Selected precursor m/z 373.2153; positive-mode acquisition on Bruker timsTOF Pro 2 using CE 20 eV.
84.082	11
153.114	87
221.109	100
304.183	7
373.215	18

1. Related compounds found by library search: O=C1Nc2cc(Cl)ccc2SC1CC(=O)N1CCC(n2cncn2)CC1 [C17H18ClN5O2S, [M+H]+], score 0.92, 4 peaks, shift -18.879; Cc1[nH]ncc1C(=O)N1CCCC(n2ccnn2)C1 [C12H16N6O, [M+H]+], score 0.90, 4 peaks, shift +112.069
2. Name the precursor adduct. [M+H]+
3. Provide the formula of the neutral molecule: C19H25FN6O
4. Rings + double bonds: 10
5. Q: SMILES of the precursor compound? O=C(NCC1CCN(c2ccc(F)cc2)C1)N1CCCC1Cn1cncn1
6. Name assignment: N-{[1-(4-fluorophenyl)pyrrolidin-3-yl]methyl}-2-[(1H-1,2,4-triazol-1-yl)methyl]pyrrolidine-1-carboxamide
